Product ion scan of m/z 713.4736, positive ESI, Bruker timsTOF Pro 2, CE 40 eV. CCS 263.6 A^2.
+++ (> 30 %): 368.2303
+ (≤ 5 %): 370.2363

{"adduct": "[2M+Na]+", "formula": "C20H31N3O2", "fragments": "368.2303 C20H31N3NaO2+"}
